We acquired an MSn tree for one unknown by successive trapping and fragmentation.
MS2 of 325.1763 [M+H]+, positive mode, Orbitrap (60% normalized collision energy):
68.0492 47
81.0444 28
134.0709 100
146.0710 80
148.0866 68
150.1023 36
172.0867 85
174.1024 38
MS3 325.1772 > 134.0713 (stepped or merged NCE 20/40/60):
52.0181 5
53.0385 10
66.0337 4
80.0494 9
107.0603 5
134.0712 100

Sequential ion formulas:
C17H21N6O+ -(C10H13N3O)-> C7H8N3+
FORMULA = C17H20N6O
SMILES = [nH]1nc(C2CC2)nc1C1CCC(CNc2cc(C)ncc2C#N)O1
